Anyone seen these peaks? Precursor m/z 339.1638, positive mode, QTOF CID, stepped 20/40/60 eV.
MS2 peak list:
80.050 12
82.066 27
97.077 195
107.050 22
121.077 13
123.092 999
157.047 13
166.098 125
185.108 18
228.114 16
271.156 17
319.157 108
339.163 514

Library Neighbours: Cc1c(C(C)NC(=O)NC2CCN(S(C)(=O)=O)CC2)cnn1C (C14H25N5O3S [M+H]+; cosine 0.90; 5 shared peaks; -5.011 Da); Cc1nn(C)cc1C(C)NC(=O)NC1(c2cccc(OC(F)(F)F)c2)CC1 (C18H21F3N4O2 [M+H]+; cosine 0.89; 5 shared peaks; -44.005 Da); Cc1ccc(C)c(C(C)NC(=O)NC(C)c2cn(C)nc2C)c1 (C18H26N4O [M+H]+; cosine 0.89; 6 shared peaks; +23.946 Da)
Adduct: [M+H]+
Neutral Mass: 338.1554
Formula: C16H20F2N4O2
Fragments: 319.157 C16H20FN4O2+, 97.077 C5H9N2+
Diagnostic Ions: 107.050 = hydroxybenzyl
Smiles: c1(OC(F)F)ccc(CNC(=O)NC(C)c2cn(C)nc2C)cc1
